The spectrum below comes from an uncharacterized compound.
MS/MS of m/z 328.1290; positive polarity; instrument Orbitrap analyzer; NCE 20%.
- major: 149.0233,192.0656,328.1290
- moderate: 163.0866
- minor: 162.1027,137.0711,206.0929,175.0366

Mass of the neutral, [M+H]+ basis: 328.1290 - 1.0073 = 327.1217 Da
The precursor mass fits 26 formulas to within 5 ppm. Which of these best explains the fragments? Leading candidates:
C17H17N3O4 -0.6 ppm, 99%
C11H18N7O3P +2.6 ppm, 100%
C10H17N9O2S -2.7 ppm, 100%
C10H14FN9O3 +4.2 ppm, 100%
Tied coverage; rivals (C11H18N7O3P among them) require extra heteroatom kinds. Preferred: C17H17N3O4, -0.6 ppm, RDBE 11.
Peak-by-peak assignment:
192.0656 C10H10NO3+, loss of C7H8N2O
163.0866 C9H11N2O+, loss of C8H7NO3
162.1027 C9H12N3+, loss of C8H6O4
149.0233 C8H5O3+, loss of C9H13N3O
Our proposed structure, O=C(NCCn1nc(C2CC2)ccc1=O)c1ccc2c(c1)OCO2, matches the formula C17H17N3O4.
